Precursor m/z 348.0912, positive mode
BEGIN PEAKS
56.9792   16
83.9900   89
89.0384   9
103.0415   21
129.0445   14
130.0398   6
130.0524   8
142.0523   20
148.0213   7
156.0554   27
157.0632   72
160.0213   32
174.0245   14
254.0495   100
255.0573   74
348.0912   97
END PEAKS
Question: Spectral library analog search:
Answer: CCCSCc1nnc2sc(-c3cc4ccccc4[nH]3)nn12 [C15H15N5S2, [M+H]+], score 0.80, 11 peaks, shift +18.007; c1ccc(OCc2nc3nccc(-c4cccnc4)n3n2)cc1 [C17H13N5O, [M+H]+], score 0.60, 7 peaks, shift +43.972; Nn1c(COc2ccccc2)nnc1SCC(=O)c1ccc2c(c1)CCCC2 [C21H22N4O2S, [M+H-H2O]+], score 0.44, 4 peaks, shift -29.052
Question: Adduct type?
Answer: [M+H]+
Question: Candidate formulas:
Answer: C18H13N5OS (-0.5 ppm), C12H12F3N5O4 (-0.6 ppm), C12H16Cl2FN7 (+3.2 ppm); 38 CHNOPSFCl formulas within 5 ppm
Question: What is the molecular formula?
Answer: C18H13N5OS
Question: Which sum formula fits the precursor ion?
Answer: C18H14N5OS+
Question: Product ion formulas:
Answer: 254.0495 C12H8N5S+, 89.0384 C7H5+
Question: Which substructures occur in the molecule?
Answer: benzene ring, indole
Question: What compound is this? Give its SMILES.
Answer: c1ccc(OCc2nnc3sc(-c4cc5ccccc5[nH]4)nn23)cc1
Question: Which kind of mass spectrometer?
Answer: Orbitrap ID-X, MSn scans merged into one pseudo-MS2
Question: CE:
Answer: merged NCE 20/30/40/60
